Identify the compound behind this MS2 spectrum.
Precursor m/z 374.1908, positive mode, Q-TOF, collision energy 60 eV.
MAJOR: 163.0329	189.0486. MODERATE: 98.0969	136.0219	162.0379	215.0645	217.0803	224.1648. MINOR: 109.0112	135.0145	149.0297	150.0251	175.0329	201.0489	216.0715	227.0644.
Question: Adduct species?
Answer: [M+H]+
Question: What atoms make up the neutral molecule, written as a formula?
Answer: C20H27N3O2S
Question: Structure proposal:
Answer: COCC1CCN(C(=O)C2CCN(c3nc4ccccc4s3)CC2)CC1
